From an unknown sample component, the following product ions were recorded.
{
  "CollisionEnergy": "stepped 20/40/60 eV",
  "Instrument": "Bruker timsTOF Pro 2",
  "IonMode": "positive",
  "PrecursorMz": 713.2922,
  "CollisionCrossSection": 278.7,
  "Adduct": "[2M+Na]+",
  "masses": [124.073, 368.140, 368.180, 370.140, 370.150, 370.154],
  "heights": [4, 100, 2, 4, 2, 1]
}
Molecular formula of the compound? C18H23N3O2S. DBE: 9. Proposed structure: Cc1cccc(Cc2sc(NC(=O)N3CCC(O)CC3)nc2C)c1. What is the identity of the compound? 4-hydroxy-N-{4-methyl-5-[(3-methylphenyl)methyl]-1,3-thiazol-2-yl}piperidine-1-carboxamide.
